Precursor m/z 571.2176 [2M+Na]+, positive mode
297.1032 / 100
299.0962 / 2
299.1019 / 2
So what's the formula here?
C15H18N2OS
Key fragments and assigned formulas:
297.1032 C15H18N2NaOS+
Instrument:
Bruker timsTOF Pro 2
Energy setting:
20 eV
Collision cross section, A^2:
235.5
